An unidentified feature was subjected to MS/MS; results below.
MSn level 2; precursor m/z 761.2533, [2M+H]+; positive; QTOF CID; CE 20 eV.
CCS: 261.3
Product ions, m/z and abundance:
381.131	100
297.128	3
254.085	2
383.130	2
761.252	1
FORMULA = C18H24N2O3S2
SMILES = CCN(CC)S(=O)(=O)c1cc(C(=O)N(C)Cc2cccs2)ccc1C
